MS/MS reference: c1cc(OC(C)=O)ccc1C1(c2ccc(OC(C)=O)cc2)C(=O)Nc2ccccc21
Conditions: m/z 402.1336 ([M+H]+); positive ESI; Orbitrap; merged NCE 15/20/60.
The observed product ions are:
+++ (above 30% of base peak): 224.0707 [C14H10NO2+]
++ (5-30%): 196.0758 [C13H10NO+], 266.0811 [C16H12NO3+]
+ (below 5%): 197.0599, 402.1337 [C24H20NO5+]
